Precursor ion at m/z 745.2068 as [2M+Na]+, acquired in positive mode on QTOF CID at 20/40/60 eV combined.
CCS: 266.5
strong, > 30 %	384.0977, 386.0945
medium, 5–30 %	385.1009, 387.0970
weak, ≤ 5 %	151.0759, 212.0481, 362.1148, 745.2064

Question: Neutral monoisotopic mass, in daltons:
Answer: 361.1081
Question: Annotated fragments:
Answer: 151.0759 C9H11O2+
Question: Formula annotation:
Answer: C19H20ClNO4
Question: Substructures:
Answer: amide, alcohol, methoxy, benzene ring, aryl chloride
Question: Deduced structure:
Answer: COc1ccccc1C(CO)NC(=O)Cc1cc(Cl)cc2c1OCC2
